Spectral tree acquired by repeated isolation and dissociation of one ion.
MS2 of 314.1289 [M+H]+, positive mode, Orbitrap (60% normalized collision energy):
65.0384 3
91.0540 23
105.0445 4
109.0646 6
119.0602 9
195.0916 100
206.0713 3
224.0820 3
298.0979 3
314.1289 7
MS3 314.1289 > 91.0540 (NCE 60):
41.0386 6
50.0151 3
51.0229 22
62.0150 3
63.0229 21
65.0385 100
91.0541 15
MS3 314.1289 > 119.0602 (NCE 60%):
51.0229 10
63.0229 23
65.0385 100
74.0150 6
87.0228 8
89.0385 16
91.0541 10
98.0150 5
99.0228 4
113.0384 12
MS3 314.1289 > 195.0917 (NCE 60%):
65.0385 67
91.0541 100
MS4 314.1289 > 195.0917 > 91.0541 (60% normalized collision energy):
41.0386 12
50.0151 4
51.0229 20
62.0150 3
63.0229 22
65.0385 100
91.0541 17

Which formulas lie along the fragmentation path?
C20H16N3O+ -(C13H9N3O)-> C7H7+
C20H16N3O+ -(C13H9NO)-> C7H7N2+
C20H16N3O+ -(C7H5NO)-> C13H11N2+ -(C6H4N2)-> C7H7+
FORMULA	C20H15N3O
SMILES	Cc1ccc(-n2c(-c3cccnc3)nc3ccccc3c2=O)cc1
NAME	3-(4-methylphenyl)-2-(3-pyridinyl)-4(3H)-quinazolinone
